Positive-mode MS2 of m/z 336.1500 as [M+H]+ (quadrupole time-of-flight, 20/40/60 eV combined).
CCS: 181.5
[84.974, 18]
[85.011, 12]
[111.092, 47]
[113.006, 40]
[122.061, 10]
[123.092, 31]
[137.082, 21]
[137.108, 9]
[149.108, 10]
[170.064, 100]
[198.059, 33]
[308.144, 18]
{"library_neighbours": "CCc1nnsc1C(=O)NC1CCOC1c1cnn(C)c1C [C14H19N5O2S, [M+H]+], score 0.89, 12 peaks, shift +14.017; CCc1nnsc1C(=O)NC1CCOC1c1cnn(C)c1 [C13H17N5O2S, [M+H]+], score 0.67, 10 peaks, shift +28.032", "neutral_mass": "335.1416", "candidate_formulas": "C10H24F2N3O5P (+1.7 ppm), C9H20F3N5O5 (+3.2 ppm), C15H21N5O2S (+3.4 ppm), C14H23ClFN3O3 (+4.6 ppm), C12H25N5O2S2 (-6.7 ppm); 45 CHNOPSFCl formulas within 10 ppm", "formula": "C15H21N5O2S", "precursor_ion": "C15H22N5O2S+", "smiles": "CCc1nnsc1C(=O)NC1CCOC1c1c(C)nn(C)c1C"}
